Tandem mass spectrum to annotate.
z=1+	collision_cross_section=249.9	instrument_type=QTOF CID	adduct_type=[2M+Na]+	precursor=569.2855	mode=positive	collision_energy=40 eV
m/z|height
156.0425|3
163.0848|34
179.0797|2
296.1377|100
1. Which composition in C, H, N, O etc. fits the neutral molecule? C15H19N3O2
2. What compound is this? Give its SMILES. CCC(CC)C(=O)Nc1nonc1-c1ccc(C)cc1
